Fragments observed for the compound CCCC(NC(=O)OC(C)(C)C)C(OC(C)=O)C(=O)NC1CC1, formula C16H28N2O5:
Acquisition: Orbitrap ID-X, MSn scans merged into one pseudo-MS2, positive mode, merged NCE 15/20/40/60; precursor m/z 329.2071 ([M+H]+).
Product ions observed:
High: 58.0651, 67.0541, 95.0491, 211.1440
Mid: 41.0386, 57.0698, 69.0698, 72.0806, 84.0807, 86.0964, 112.0757, 152.1071, 169.1337, 170.1177, 229.1543
Low: 43.0179
